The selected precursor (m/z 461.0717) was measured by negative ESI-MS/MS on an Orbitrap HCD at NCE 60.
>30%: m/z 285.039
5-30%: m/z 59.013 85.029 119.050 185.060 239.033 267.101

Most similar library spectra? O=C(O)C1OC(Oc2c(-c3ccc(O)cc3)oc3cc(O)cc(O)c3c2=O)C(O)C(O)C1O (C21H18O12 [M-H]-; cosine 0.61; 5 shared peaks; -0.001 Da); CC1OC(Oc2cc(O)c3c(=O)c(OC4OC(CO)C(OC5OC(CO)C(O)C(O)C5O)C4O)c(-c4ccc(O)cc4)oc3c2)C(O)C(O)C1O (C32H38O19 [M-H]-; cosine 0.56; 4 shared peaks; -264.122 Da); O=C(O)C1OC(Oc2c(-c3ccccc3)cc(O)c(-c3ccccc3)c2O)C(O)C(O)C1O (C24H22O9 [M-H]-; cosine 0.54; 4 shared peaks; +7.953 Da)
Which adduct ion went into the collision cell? [M-H]-
Provide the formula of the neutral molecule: C21H18O12
Major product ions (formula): 285.039 C15H9O6-, 239.033 C14H7O4-, 85.029 C4H5O2-, 59.013 C2H3O2-
Compound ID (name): Scutellarin
Connectivity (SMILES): O=C(O)C1OC(Oc2cc3oc(-c4ccc(O)cc4)cc(=O)c3c(O)c2O)C(O)C(O)C1O
Top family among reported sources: Lamiaceae
